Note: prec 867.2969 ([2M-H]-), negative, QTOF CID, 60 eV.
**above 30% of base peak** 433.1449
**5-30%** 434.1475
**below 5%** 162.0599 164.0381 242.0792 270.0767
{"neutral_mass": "434.1512", "formula": "C21H26N2O6S", "smiles": "COc1cc(O)cc(NC(=O)c2ccc(OC)c(S(=O)(=O)N3CCCCC3C)c2)c1"}
